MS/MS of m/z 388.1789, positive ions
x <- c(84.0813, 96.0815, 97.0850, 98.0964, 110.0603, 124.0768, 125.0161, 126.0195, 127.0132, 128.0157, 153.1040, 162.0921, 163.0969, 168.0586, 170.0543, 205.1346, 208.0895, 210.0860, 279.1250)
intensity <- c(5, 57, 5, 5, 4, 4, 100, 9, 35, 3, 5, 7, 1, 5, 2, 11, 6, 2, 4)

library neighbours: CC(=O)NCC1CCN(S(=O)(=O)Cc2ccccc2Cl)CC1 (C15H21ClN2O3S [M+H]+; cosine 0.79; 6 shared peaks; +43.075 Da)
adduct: [M+H]+
neutral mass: 387.1714
formula: C21H26ClN3O2
fragments: 162.0921 C10H12NO+; 125.0161 C7H6Cl+; 96.0815 C6H10N+
name: N-[(4-chlorophenyl)methyl]-N-methyl-2-{4-[(3-methylpyridin-4-yl)oxy]piperidin-1-yl}acetamide
smiles: N1(CC(=O)N(C)Cc2ccc(Cl)cc2)CCC(Oc2ccncc2C)CC1
instrument: Bruker timsTOF Pro 2
collision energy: 40 eV
ccs: 196.5
